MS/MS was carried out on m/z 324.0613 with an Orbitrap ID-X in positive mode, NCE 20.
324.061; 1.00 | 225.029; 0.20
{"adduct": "[M+H]+", "formula": "C14H11F2N3O2S", "precursor_ion": "C14H12F2N3O2S+", "groups": "imide; aniline nitrogen; benzene ring; thiazole; aryl fluoride", "smiles": "O=C1CCC(=O)N1Cc1csc(Nc2c(F)cccc2F)n1"}
